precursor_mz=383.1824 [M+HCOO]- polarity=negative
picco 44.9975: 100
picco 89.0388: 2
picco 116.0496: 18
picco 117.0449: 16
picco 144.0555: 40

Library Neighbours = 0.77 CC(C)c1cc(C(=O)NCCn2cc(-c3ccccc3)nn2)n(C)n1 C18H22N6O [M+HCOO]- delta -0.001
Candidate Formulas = C13H22F4N6 (0.0 ppm), C16H32FO2PS (-0.8 ppm), C11H27N6O4P (+3.1 ppm), C18H22N6O (-3.9 ppm); 19 CHNOPSFCl formulas within 5 ppm
Formula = C18H22N6O
Smiles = Cc1c(C(=O)NCCn2cc(-c3ccccc3)nn2)cnn1C(C)C
Instrument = Orbitrap ID-X
Collision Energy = NCE 60
